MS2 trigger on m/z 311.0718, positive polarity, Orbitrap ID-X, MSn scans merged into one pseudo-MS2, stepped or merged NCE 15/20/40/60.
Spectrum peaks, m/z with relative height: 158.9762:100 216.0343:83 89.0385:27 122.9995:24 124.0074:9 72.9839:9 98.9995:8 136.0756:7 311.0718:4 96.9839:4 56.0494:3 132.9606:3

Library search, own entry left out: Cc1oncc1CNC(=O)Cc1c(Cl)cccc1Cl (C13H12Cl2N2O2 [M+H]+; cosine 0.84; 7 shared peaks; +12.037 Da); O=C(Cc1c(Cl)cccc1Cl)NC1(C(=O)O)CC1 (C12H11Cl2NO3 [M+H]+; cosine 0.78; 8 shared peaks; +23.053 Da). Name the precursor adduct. [M+H]+. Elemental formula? C15H16Cl2N2O. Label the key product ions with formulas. 216.0343 C10H12Cl2N+, 158.9762 C7H5Cl2+, 136.0756 C8H10NO+, 124.0074 C7H5Cl+, 122.9995 C7H4Cl+, 89.0385 C7H5+, 56.0494 C3H6N+. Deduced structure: Clc1cccc(CNCCCOc2ccccn2)c1Cl.
